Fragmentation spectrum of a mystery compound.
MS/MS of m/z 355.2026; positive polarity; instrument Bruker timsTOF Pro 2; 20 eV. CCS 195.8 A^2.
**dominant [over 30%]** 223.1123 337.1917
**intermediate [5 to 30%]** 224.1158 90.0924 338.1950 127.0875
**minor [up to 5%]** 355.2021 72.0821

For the [M+H]+ case the neutral comes to 355.2026 - 1.0073 = 354.1953 Da.
Searched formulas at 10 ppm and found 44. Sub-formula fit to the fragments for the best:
C21H26N2O3 +2.8 ppm, 90%
C11H24F2N8O3 +3.9 ppm, 90%
C15H27N6O2P +5.7 ppm, 90%
Result: C21H26N2O3 (+2.8 ppm, RDBE 10). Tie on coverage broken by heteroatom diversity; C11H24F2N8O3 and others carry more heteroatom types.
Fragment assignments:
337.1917 C21H25N2O2+, loss of water (H2O)
223.1123 C16H15O+, loss of C5H12N2O2
127.0875 C6H11N2O+, loss of C15H16O2
90.0924 C4H12NO+, loss of C17H15NO2
72.0821 C4H10N+, loss of C17H17NO3
This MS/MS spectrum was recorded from C1c2cc(-c3ccc(CNC(=O)NCC(C)(C)O)cc3)ccc2OC1C, which has the formula C21H26N2O3.
